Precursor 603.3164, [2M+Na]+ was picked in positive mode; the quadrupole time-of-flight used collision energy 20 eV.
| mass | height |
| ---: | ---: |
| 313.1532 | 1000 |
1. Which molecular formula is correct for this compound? C16H22N2O3
